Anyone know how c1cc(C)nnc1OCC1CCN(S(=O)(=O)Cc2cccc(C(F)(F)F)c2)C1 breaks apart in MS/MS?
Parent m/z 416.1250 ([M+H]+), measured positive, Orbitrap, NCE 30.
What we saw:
abundant, > 30 %: 130.032 159.042 240.100 241.108 242.115 306.078. less abundant, 5–30 %: 82.065 111.055 256.095. low abundance, ≤ 5 %: 134.096 188.107 213.076 416.125.
